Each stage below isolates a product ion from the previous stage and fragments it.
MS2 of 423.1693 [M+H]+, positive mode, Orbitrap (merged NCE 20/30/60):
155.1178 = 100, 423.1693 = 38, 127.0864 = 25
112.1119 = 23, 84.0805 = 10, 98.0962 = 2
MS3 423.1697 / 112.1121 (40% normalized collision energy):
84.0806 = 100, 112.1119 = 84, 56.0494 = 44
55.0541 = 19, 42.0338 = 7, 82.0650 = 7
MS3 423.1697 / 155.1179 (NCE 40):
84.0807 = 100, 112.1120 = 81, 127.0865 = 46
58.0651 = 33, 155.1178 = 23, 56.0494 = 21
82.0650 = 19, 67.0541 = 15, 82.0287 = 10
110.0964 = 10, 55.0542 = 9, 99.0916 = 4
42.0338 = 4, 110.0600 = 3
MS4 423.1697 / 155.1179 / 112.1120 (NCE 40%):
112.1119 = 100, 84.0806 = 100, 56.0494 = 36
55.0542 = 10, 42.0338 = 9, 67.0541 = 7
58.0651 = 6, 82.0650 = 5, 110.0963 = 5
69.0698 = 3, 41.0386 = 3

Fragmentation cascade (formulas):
C19H27N4O5S+, minus C12H13N3O5S gives C7H14N+
C19H27N4O5S+, minus C11H12N2O4S gives C8H15N2O+, minus CHNO gives C7H14N+
Question: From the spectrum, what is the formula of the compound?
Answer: C19H26N4O5S
Question: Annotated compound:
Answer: N-[(1-ETHYLPYRROLIDIN-2-YL)METHYL]-3-[2-(4-METHOXYBENZENESULFONYL)ETHYL]-1,2,4-OXADIAZOLE-5-CARBOXAMIDE
Question: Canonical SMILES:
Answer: CCN1CCCC1CNC(=O)c1nc(CCS(=O)(=O)c2ccc(OC)cc2)no1
